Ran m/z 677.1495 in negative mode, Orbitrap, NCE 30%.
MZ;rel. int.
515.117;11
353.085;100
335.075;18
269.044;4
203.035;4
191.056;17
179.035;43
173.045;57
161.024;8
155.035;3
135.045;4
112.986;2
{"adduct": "[M-H]-", "neutral_mass": "678.1585", "formula": "C34H30O15", "diagnostic_ions": "191.056 = quinate, 179.035 = caffeate", "rdbe": "20", "class": "Organic oxygen compounds > Organooxygen compounds > Alcohols and polyols", "np_class": "Shikimates and Phenylpropanoids > Phenylpropanoids (C6-C3) > Cinnamic acids and derivatives", "smiles": "O=C(C=Cc1ccc(O)c(O)c1)OC1C(OC(=O)C=Cc2ccc(O)c(O)c2)CC(O)(C(=O)O)CC1OC(=O)C=Cc1ccc(O)c(O)c1", "name": "3,4,5-tricaffeoylquinic acid"}
